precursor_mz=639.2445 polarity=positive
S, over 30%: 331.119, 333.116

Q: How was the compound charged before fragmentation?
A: [2M+Na]+
Q: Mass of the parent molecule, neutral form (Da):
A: 308.1292
Q: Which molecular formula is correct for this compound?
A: C16H21ClN2O2
Q: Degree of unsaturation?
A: 7
Q: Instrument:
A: Bruker timsTOF Pro 2
Q: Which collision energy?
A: 20 eV
Q: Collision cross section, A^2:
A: 242.0
